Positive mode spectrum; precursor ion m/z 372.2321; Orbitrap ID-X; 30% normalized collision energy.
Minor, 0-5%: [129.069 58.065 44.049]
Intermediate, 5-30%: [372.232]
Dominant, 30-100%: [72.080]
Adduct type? [M+H]+
So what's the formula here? C26H29NO
Classify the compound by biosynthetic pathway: Shikimates and Phenylpropanoids; Flavonoids
Canonical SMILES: CCC(=C(c1ccccc1)c1ccc(OCCN(C)C)cc1)c1ccccc1
Structure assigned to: tamoxifen
